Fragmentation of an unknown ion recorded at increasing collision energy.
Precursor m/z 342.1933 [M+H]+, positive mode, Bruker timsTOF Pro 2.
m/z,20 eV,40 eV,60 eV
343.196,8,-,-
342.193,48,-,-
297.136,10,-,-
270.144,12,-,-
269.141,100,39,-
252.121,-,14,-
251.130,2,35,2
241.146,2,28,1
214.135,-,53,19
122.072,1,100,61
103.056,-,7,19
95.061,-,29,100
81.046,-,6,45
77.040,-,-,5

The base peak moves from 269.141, C15H17N4O+, at the lowest energy to 95.061, C5H7N2+, at the highest.
FORMULA: C18H23N5O2
SMILES: CNc1nc(C)cc(C(=O)NC(Cc2ccccc2)C(=O)N(C)C)n1
NAME: N,N-dimethyl-2-{[6-methyl-2-(methylamino)pyrimidin-4-yl]formamido}-3-phenylpropanamide
